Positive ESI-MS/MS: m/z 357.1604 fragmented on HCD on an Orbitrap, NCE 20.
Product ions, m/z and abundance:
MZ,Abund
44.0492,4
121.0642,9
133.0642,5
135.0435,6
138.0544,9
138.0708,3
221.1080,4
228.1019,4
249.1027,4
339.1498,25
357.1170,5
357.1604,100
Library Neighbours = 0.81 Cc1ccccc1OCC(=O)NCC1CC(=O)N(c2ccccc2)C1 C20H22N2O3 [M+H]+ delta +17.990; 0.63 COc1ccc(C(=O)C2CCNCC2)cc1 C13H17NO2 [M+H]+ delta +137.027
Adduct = [M+H]+
Neutral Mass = 356.1536
Candidate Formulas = C20H21FN2O3 (-1.4 ppm), C16H30Cl2O4 (+2.8 ppm), C13H26F2N4OS2 (+4.2 ppm), C10H22ClF5N6 (+4.7 ppm); 36 CHNOPSFCl formulas within 5 ppm
Formula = C20H21FN2O3
Precursor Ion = C20H22FN2O3+
Fragments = 339.1498 C20H20FN2O2+; 228.1019 C14H14NO2+; 221.1080 C12H14FN2O+; 138.0544 C7H8NO2+; 135.0435 C8H7O2+; 133.0642 C9H9O+; 121.0642 C8H9O+; 44.0492 C2H6N+
Neutral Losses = H2O (water) to 339.1498
Smiles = Cc1ccc(OCC(=O)NCC2CC(=O)N(c3ccc(F)cc3)C2)cc1
